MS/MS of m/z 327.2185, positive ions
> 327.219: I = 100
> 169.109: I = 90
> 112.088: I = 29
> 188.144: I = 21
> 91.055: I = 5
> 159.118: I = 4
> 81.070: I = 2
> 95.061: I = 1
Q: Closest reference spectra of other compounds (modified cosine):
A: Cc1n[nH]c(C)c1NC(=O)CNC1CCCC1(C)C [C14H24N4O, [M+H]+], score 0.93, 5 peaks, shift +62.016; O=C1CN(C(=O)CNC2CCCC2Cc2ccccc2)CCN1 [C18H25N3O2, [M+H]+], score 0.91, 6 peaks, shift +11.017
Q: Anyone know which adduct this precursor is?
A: [M+H]+
Q: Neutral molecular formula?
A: C19H26N4O
Q: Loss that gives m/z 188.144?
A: C6H9N3O
Q: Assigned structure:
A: Cc1n[nH]c(C)c1NC(=O)CNC1CCCC1Cc1ccccc1
Q: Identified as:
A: 2-[(2-benzylcyclopentyl)amino]-N-(3,5-dimethyl-1H-pyrazol-4-yl)acetamide
Q: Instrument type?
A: Bruker timsTOF Pro 2
Q: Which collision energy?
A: 20 eV
Q: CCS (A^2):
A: 179.3
